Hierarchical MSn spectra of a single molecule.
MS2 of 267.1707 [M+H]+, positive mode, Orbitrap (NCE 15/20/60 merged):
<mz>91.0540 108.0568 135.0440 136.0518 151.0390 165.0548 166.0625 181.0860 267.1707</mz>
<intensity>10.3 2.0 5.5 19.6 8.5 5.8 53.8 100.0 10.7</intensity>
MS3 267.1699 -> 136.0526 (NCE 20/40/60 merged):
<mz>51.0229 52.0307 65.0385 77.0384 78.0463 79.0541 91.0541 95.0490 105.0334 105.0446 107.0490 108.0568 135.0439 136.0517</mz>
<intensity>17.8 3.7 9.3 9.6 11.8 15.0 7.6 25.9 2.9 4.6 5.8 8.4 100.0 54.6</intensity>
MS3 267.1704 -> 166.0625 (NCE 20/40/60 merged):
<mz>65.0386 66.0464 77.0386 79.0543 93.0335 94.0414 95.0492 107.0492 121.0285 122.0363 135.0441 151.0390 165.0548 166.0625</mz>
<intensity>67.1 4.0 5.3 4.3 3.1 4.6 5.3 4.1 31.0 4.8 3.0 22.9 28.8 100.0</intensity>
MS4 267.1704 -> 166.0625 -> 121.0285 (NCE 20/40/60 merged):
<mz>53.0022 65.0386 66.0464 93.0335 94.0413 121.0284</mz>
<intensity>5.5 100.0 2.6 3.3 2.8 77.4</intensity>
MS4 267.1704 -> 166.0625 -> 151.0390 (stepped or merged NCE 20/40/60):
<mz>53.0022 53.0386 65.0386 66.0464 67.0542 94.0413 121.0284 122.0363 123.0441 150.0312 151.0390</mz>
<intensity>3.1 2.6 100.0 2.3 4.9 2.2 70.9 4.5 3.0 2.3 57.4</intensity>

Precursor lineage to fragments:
C14H23N2O3+ -(C6H15N2O)-> C8H8O2+
C14H23N2O3+ -(C5H13N2)-> C9H10O3+ -(C2H5O)-> C7H5O2+
C14H23N2O3+ -(C5H13N2)-> C9H10O3+ -(CH3)-> C8H7O3+
FORMULA: C14H22N2O3
CLASS: Phenylmethylamines
SMILES: COc1ccc(CN2CCNCC2)c(OC)c1OC
NAME: Trimetazidine
